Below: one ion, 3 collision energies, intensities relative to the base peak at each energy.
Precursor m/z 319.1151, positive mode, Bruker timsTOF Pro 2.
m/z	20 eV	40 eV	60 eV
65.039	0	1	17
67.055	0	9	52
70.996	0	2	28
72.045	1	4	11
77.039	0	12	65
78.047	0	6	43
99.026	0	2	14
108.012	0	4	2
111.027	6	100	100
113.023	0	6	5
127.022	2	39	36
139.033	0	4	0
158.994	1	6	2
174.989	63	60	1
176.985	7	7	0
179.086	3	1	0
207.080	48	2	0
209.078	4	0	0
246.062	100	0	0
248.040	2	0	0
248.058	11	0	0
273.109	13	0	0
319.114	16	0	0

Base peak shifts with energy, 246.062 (C10H16NO2S2+) first, then 111.027 (C6H7S+) at the top of the ramp.
1. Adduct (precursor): [M+H]+
2. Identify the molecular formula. C13H22N2O3S2
3. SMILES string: c1c(C)sc(C)c1S(=O)(=O)NC(C(=O)N(C)C)C(C)C
